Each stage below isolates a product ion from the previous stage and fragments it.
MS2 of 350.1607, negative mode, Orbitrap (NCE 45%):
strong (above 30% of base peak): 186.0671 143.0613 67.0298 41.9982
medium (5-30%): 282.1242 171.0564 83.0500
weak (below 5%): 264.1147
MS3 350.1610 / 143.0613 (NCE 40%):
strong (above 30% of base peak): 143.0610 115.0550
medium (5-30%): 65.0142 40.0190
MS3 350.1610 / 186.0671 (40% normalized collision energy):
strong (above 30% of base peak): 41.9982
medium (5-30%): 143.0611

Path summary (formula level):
C19H20N5O2-, minus C10H13N3O2 gives C9H7N2-
C19H20N5O2-, minus C9H12N2O gives C10H8N3O-
- What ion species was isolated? [M-H]-
- Proposed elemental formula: C19H21N5O2
- 2D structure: O=C(NC1CC(Cn2cccn2)CC1O)c1cccc(-c2ccn[nH]2)c1
